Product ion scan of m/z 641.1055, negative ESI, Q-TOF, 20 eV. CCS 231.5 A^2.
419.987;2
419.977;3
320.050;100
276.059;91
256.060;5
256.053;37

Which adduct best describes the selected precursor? [2M-H]-
Molecular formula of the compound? C16H13ClFNO3
What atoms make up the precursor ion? C32H25Cl2F2N2O6-
Candidate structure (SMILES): O=C(O)Cc1cccc(NC(=O)Cc2c(F)cccc2Cl)c1
